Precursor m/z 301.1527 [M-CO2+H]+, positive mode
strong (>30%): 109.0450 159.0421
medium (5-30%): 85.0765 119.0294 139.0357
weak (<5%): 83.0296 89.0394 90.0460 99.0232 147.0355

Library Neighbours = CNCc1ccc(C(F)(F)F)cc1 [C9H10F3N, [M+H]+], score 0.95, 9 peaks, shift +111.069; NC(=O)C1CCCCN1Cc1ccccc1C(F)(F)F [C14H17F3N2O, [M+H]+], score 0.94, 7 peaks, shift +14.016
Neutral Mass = 344.1348
Formula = C16H19F3N2O3
Fragments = 159.0421 C8H6F3+, 139.0357 C8H5F2+, 119.0294 C8H4F+, 109.0450 C7H6F+, 99.0232 C8H3+, 85.0765 C4H9N2+
Rdbe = 7
Groups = carboxylic acid, amide, tertiary amine, benzene ring, piperazine, trifluoromethyl
Smiles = c1cc(C(F)(F)F)ccc1CN1CCN(C(=O)C(C)C(=O)O)CC1
Instrument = Bruker timsTOF Pro 2
Collision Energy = 60 eV
Ccs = 173.1
